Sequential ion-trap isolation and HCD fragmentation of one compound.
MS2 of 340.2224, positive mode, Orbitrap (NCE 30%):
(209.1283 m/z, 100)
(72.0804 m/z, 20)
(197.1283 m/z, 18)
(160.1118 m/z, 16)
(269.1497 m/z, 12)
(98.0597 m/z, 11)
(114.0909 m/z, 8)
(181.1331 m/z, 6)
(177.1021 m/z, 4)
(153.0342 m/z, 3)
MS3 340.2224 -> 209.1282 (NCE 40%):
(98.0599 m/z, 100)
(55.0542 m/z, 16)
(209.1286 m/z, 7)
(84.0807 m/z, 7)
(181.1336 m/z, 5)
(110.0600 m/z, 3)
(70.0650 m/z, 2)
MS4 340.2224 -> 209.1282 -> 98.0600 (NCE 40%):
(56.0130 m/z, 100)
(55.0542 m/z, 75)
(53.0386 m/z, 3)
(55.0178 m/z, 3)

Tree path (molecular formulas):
C17H30N3O4+ -(C6H13NO2)-> C11H17N2O2+ -(C6H9NO)-> C5H8NO+
Question: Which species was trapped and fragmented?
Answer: [M+H]+
Question: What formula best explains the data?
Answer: C17H29N3O4
Question: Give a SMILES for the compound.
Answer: CC(C)N(CCC(=O)O)C(=O)C1CCCN(C(=O)N2CCCC2)C1
